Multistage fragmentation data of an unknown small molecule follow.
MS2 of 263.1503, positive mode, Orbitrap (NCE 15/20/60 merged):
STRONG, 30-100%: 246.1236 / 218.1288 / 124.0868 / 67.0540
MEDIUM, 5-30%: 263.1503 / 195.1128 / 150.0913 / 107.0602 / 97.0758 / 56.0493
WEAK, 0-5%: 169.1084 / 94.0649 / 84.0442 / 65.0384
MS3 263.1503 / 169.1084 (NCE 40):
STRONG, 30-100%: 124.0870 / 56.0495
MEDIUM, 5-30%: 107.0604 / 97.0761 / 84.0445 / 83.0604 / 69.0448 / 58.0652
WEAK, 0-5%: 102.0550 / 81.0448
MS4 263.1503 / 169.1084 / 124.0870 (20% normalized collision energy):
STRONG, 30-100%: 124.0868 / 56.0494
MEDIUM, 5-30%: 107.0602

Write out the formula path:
C13H19N4O2+, minus C6H6O gives C7H13N4O+, minus CH3NO gives C6H10N3+
How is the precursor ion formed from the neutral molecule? [M+H]+
What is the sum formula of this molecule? C13H18N4O2
Structure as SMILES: CC(Cn1cccn1)(NC(=O)C1CC=CC1)C(N)=O
